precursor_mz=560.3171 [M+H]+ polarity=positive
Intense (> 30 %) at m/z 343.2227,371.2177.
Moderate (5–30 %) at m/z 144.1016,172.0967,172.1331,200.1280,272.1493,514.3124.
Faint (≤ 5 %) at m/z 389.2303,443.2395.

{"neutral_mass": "559.3105", "formula": "C26H45N3O10", "fragments": "371.2177 C18H31N2O6+, 343.2227 C17H31N2O5+, 272.1493 C13H22NO5+, 172.1331 C9H18NO2+, 172.0967 C8H14NO3+", "smiles": "CC(O)C(=O)NC(C(=O)OC(C(=O)NC(C(=O)OC(C)C(=O)NC(C(=O)O)C(C)C)C(C)C)C(C)C)C(C)C", "instrument": "Orbitrap ID-X", "collision_energy": "NCE 20"}
